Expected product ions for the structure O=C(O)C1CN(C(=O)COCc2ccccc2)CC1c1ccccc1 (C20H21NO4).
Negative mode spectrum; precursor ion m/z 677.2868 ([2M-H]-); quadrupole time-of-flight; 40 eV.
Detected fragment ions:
117.072:11 164.072:16 338.140:100
CCS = 259.7
